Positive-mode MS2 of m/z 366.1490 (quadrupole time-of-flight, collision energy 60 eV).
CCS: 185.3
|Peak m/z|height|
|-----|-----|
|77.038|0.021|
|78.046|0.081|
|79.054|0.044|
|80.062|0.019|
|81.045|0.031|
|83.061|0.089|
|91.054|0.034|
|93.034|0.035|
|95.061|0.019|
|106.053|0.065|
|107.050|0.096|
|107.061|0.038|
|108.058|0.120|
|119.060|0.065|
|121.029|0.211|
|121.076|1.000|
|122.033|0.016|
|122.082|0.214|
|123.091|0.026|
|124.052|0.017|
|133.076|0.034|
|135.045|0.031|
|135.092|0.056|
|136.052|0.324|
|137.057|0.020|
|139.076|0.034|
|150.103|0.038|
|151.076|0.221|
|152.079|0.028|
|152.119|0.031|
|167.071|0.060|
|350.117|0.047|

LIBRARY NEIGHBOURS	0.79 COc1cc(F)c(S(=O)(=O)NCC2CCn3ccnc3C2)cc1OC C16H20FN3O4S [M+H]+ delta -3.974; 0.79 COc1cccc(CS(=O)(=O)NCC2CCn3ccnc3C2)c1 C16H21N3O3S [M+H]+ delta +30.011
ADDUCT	[M+H]+
CANDIDATE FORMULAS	C17H23N3O4S (+2.2 ppm), C16H25ClFNO5 (+3.3 ppm), C17H23F4NOS (-5.3 ppm); 82 CHNOPSFCl formulas within 10 ppm
FORMULA	C17H23N3O4S
SMILES	COc1cc(C)c(S(=O)(=O)NCC2CCn3ccnc3C2)cc1OC
